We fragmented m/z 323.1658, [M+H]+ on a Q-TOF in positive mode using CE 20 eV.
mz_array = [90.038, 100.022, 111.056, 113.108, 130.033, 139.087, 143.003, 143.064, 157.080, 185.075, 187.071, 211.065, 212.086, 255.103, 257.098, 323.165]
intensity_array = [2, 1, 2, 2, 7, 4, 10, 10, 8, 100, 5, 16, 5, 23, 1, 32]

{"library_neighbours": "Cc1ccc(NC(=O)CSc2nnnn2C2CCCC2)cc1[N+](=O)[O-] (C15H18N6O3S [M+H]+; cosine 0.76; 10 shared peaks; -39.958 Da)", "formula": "C14H22N6OS", "fragments": "255.103 C9H15N6OS+; 211.065 C8H11N4OS+; 185.075 C8H13N2OS+", "smiles": "CCN(CC(C)C#N)C(=O)CSc1nnnn1C1CCCC1"}
